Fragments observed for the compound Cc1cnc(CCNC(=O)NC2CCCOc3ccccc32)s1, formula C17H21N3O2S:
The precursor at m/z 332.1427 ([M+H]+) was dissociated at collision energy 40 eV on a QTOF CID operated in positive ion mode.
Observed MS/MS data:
strong (>30%): 91.0545 [C7H7+] 114.0374 [C5H8NS+] 126.0377 [C6H8NS+] 147.0807 [C10H11O+] 169.0432 [C7H9N2OS+]
medium (5-30%): 107.0494 [C7H7O+] 119.0857 [C9H11+] 132.0571 143.0641 [C6H11N2S+]
weak (<5%): 73.0109 129.0699 [C10H9+] 145.0620
Ion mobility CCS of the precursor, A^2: 179.9
